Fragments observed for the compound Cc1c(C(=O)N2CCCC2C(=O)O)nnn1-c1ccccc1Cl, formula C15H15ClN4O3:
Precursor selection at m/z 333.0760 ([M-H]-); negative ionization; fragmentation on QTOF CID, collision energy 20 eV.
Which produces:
mz,intensity,formula
112.0415,4,C5H6NO2-
126.0104,4,
152.0706,8,
154.0512,38,
164.0259,6,C10H2N3-
289.0871,25,C14H14ClN4O-
333.0752,100,C15H14ClN4O3-
